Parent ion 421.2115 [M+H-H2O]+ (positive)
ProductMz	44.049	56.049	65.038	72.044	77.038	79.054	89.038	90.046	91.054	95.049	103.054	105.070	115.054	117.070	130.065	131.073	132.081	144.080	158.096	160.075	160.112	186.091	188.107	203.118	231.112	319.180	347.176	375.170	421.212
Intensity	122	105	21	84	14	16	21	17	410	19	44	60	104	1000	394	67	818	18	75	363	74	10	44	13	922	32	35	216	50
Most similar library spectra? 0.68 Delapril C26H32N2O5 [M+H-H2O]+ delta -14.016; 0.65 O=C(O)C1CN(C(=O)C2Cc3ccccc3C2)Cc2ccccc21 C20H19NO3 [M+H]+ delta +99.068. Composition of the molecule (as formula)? C25H30N2O5. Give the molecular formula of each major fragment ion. 231.112 C13H15N2O2+; 132.081 C9H10N+; 117.070 C9H9+. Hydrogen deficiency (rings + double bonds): 12. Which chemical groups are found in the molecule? carboxylic acid; ester; amide; secondary amine; benzene ring. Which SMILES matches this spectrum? c1ccccc1CCC(NC(C)C(=O)N1Cc2ccccc2CC1C(=O)O)C(=O)OCC. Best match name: quinapril. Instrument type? Orbitrap ID-X, MSn scans merged into one pseudo-MS2. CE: NCE 15/20/40/60 merged.
